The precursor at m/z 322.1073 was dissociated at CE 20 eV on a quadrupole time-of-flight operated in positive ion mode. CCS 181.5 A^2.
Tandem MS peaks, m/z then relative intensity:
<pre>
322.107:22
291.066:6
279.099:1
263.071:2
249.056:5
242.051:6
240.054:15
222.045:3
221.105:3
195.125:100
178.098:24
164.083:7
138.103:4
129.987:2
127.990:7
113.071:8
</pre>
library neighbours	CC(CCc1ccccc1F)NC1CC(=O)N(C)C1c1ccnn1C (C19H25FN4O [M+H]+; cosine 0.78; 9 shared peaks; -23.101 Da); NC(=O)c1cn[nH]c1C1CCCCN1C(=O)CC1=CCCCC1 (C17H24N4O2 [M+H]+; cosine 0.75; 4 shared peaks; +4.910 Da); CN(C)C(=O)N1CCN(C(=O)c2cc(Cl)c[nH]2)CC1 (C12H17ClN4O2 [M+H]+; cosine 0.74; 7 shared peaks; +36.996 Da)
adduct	[M+H]+
formula	C14H16ClN5O2
smiles	CN1C(=O)CC(NC(=O)c2cc(Cl)c[nH]2)C1c1ccnn1C
name	4-chloro-N-[(2R,3R)-1-methyl-2-(1-methyl-1H-pyrazol-5-yl)-5-oxopyrrolidin-3-yl]-1H-pyrrole-2-carboxamide
